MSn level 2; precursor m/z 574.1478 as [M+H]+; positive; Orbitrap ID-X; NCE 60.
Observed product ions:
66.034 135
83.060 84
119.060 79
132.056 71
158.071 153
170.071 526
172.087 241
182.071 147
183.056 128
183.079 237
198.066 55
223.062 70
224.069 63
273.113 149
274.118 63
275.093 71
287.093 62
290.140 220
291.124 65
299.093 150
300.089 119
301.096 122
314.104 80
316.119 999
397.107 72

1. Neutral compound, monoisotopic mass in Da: 573.1406
2. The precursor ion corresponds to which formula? C25H23F3N7O4S+
3. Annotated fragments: 316.119 C18H14N5O+, 299.093 C18H11N4O+, 290.140 C17H16N5+, 172.087 C10H10N3+, 170.071 C10H8N3+
4. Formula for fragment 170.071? C10H8N3+
5. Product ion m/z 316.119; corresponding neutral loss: C7H9F3N2O3S
6. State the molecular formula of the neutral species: C25H22F3N7O4S
7. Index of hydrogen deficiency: 17
8. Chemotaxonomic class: Organonitrogen compounds / Amines
9. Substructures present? aniline nitrogen; sulfonamide; urea; benzene ring; pyrimidine; trifluoromethyl
10. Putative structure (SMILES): N(C(=O)Nc1ccc(OC(F)(F)F)cc1)c1ccc(N(C)c2ccnc(Nc3cccc(S(N)(=O)=O)c3)n2)cc1
